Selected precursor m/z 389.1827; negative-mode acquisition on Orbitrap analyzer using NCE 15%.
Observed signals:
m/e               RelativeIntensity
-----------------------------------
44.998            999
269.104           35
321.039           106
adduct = [M+HCOO]-
formula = C18H24N4O3
groups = amide, carbamate, benzene ring, pyrrolidine, imidazole
smiles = CC(C)(C)OC(=O)NCC(=O)N1CCC(n2cnc3ccccc32)C1
